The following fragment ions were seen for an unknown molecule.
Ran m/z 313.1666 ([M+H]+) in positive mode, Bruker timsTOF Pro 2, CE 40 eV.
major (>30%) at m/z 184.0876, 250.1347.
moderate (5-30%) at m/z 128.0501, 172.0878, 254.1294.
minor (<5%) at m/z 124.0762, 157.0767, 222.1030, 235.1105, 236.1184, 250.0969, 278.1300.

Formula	C17H20N4O2
Smiles	NC(=O)CC1(O)CCCN(c2cnc(-c3ccccc3)cn2)C1
Name	2-[3-hydroxy-1-(5-phenylpyrazin-2-yl)piperidin-3-yl]acetamide
